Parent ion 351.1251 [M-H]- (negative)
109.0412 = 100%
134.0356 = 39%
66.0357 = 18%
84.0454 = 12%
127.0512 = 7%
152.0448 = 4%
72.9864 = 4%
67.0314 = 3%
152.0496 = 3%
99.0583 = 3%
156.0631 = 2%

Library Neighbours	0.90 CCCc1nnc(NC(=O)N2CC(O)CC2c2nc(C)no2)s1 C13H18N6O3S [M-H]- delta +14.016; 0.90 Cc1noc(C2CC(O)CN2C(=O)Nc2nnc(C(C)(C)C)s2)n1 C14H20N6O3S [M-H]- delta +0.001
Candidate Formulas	C14H20N6O3S (+1.8 ppm), C11H18F2N6O5 (+4.8 ppm), C8H20ClF3N8O2 (-7.4 ppm), C12H25ClF3N2O2P (+8.4 ppm); 85 CHNOPSFCl formulas within 10 ppm
Formula	C14H20N6O3S
Fragments	152.0448 C6H6N3O2-, 134.0356 C6H4N3O-, 127.0512 C5H7N2O2-, 109.0412 C5H5N2O-, 84.0454 C4H6NO-, 66.0357 C4H4N-
Smiles	CCCCc1nnc(NC(=O)N2CC(O)CC2c2nc(C)no2)s1
Instrument	Bruker timsTOF Pro 2
Collision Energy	60 eV
Ccs	192.1
